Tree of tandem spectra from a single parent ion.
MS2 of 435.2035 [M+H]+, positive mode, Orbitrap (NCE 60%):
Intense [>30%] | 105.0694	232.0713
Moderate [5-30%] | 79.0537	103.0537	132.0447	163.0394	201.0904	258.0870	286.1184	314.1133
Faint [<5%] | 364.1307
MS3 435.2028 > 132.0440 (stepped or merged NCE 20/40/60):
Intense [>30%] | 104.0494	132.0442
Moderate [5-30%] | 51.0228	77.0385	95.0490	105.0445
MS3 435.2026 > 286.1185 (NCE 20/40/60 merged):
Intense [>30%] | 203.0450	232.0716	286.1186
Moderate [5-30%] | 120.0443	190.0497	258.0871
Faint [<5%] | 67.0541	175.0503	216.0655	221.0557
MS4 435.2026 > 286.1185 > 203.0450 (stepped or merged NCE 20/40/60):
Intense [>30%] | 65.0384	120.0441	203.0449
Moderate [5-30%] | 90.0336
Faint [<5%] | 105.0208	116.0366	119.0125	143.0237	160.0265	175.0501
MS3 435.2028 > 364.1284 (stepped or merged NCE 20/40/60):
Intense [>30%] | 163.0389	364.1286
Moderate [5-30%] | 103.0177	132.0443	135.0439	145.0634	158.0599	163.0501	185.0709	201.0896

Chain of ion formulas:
C24H27N4O4+ -(C9H11NO)-> C15H16N3O3+ -(C5H9N)-> C10H7N2O3+
Question: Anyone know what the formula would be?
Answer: C24H26N4O4
Question: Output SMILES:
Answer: COC(=O)c1ccc2c(=O)n(CCc3ccccc3)c(N3CCC(C(N)=O)CC3)nc2c1
Question: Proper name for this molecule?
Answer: METHYL 2-(4-CARBAMOYLPIPERIDIN-1-YL)-4-OXO-3-(2-PHENYLETHYL)-3,4-DIHYDROQUINAZOLINE-7-CARBOXYLATE
